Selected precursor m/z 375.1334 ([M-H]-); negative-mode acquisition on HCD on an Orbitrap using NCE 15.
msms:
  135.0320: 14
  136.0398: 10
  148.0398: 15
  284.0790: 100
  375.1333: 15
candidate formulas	C22H23ClF2O (+0.3 ppm), C22H20N2O4 (-4.3 ppm), C14H29FO6S2 (+4.6 ppm); 57 CHNOPSFCl formulas within 5 ppm
formula	C22H20N2O4
fragments	284.0790 C15H12N2O4-, 148.0398 C8H6NO2-, 136.0398 C7H6NO2-, 135.0320 C7H5NO2-
groups	carboxylic acid; methoxy; aniline nitrogen; benzene ring
smiles	COc1cccc(C=NNc2ccccc2C(=O)O)c1OCc1ccccc1
